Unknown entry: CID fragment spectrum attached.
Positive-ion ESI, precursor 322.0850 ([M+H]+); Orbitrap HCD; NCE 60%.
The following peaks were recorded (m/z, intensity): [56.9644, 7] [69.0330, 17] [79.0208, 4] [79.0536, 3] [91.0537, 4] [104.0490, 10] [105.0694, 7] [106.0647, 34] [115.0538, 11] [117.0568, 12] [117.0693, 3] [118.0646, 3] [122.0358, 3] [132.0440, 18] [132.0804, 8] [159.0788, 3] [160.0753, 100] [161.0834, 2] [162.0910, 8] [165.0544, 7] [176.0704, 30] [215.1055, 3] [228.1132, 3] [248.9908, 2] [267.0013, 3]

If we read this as [M+H]+, the neutral should be 322.0850 - 1.0073 = 321.0777 Da.
37 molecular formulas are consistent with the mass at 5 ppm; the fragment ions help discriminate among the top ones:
C9H16ClN7O2S +0.8 ppm, 95%
C14H15N3O4S -1.9 ppm, 96%
C13H18F2NO2PS +4.1 ppm, 95%
Since C14H15N3O4S explains more fragment intensity than any rival, it was chosen (-1.9 ppm, RDBE 9).
Fragment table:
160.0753 C10H10NO+, loss of C4H6N2O3S
132.0440 C8H6NO+, loss of C6H10N2O3S
117.0568 C8H7N+, loss of C6H9N2O4S
115.0538 C9H7+, loss of C5H9N3O4S
106.0647 C7H8N+, loss of C7H8N2O4S
104.0490 C7H6N+, loss of C7H10N2O4S
69.0330 C4H5O+, loss of C10H11N3O3S
Fragment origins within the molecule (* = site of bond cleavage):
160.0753 *c1ccc(N2CCCC2=O)cc1
69.0330 *CCCC(*)=O
Solution: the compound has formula C14H15N3O4S and SMILES c1(S(=O)(=O)Nc2cc(C)on2)ccc(N2CCCC2=O)cc1.
